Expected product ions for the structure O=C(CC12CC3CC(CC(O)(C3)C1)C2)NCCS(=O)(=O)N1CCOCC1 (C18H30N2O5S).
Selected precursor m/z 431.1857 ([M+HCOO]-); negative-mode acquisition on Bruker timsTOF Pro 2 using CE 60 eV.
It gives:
> 30 %	150.023 [C4H8NO3S-]
5–30 %	63.963 [O2S-]; 120.012 [C3H6NO2S-]; 208.134 [C12H18NO2-]
≤ 5 %	250.142
CCS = 199.1
